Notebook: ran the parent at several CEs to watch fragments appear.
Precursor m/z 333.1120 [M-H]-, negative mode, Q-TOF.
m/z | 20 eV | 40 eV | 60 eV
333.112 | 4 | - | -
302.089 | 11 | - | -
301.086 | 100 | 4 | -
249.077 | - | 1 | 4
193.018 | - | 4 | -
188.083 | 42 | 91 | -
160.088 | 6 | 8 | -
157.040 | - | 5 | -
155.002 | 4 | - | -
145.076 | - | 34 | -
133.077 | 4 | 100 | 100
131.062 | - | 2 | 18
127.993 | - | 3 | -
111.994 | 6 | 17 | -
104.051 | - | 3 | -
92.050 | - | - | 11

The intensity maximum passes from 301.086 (C15H14ClN4O-) at low energy to 133.077 (C8H9N2-) at high energy.
Peak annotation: 301.086 C15H14ClN4O-, 188.083 C10H10N3O-, 133.077 C8H9N2-, 131.062 C8H7N2-, 92.050 C6H6N-
What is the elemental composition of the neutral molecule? C16H19ClN4O2
Which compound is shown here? 3-chloro-4-[(2S,4R)-2-(4,5-dimethyl-1H-imidazol-2-yl)-4-methoxypyrrolidine-1-carbonyl]pyridine
Identify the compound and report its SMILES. COC1CC(c2nc(C)c(C)[nH]2)N(C(=O)c2ccncc2Cl)C1
